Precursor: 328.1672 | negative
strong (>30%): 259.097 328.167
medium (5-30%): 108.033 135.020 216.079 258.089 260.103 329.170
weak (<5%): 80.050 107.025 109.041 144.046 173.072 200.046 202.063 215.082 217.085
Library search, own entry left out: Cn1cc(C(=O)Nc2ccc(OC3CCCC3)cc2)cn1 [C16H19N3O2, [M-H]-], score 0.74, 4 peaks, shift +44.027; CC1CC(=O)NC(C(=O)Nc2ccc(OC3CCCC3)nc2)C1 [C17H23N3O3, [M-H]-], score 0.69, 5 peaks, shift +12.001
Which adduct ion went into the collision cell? [M-H]-
Formulas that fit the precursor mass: C18H23N3O3 (+1.6 ppm), C15H30ClF2NS (-3.3 ppm), C13H29FNO5P (-6.9 ppm), C16H22F3N3O (+9.1 ppm); 35 CHNOPSFCl formulas within 10 ppm
Best-fit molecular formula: C18H23N3O3
Functional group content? amide; pyridine; piperidine; pyrrolidine
Structure, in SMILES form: CC(=O)N1CC2CC2(C(=O)Nc2ccc(OC3CCCC3)nc2)C1
Which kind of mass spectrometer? Bruker timsTOF Pro 2
CE: stepped 20/40/60 eV
Collision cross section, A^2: 194.2
